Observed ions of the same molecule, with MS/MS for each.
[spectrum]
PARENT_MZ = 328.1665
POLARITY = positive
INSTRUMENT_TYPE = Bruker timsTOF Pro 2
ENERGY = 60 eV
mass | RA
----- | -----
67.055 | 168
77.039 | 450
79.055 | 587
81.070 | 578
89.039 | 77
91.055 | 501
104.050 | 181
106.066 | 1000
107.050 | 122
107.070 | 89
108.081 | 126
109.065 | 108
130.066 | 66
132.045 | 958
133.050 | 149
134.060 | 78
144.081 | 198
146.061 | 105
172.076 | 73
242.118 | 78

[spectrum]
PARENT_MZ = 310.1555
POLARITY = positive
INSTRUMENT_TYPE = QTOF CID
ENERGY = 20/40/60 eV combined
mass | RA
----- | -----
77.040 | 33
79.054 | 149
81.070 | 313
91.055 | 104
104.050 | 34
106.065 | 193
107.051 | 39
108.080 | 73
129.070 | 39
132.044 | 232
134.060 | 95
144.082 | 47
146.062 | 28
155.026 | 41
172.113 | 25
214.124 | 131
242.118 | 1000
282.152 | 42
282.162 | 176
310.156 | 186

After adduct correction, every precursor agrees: 327.1592 from 328.1665 as [M+H]+, 327.1588 from 310.1555 as [M+H-H2O]+.
Formula	C18H21N3O3
Fragments	from the [M+H-H2O]+ precursor, 282.162 C17H20N3O+; 242.118 C15H16NO2+; 132.044 C8H6NO+; 106.065 C7H8N+; 81.070 C6H9+
Smiles	O=C(CC1(C(=O)O)CCCC1)Nc1cccc(Cn2cccn2)c1
